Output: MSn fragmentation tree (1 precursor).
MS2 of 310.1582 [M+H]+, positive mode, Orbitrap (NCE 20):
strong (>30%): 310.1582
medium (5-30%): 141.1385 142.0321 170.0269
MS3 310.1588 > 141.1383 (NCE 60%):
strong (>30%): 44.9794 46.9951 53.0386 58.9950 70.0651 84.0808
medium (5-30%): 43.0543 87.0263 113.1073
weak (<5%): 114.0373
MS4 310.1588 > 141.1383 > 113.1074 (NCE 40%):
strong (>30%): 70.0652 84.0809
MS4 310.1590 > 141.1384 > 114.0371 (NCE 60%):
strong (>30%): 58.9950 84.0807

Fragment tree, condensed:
C15H24N3O2S+ -(C7H7NO2S)-> C8H17N2+ -(C2H4)-> C6H13N2+
{"formula": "C15H23N3O2S", "smiles": "Cc1sc(=O)n(CC(=O)N2CCC(N3CCCC3)C2)c1C"}
